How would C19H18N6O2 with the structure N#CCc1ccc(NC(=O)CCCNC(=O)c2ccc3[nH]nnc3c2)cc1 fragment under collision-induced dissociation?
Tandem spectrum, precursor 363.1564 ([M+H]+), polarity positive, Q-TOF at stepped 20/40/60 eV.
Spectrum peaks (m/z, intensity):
>30%: 118.0303 [C7H4NO+],146.0361 [C7H4N3O+]. 5-30%: 90.0349 [C6H4N+],200.1191 [C12H14N3+],231.0883 [C11H11N4O2+]. <5%: 131.0615 [C8H7N2+],201.1064,363.1602 [C19H19N6O2+].
CCS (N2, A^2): 180.1
